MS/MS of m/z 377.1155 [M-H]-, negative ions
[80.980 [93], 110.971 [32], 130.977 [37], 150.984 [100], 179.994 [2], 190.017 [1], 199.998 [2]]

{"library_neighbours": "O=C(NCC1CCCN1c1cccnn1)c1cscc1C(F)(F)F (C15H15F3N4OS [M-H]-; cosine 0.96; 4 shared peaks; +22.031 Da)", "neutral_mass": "378.1225", "formula": "C16H21F3N2O3S", "smiles": "CC(C)CC(NC(=O)c1cscc1C(F)(F)F)C(=O)N1CCOCC1", "instrument": "Bruker timsTOF Pro 2", "collision_energy": "60 eV", "ccs": "191.1"}
